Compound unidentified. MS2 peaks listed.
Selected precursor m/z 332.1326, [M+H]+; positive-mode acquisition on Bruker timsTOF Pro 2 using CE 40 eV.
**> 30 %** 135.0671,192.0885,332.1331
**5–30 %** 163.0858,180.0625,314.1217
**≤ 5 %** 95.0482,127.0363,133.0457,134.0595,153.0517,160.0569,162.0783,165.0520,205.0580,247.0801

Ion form [M+H]+; neutral M computed as 332.1326 - 1.0073 = 331.1253.
Taking C16H15F2N5O from the 51 candidates at 10 ppm (+2.6 ppm error, RDBE 11).
Diagnostic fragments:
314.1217 C16H14F2N5+, loss of water (H2O)
192.0885 C8H10N5O+, loss of C8H6F2
180.0625 C10H8F2N+, loss of C6H8N4O
153.0517 C9H7F2+, loss of C7H9N5O
135.0671 C6H7N4+, loss of C10H9F2NO
Fragmentation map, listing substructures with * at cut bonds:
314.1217 *C1CC(c2ccc(F)c(F)c2)N(c2ccc3nnc(C)n3n2)C1
192.0885 *C(O)CN(*)c1ccc2nnc(C)n2n1
180.0625 *C1CC(c2ccc(F)c(F)c2)N(*)C1
135.0671 *c1ccc2nnc(C)n2n1
This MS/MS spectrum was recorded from Cc1nnc2ccc(N3CC(O)CC3c3ccc(F)c(F)c3)nn12, which has the formula C16H15F2N5O.
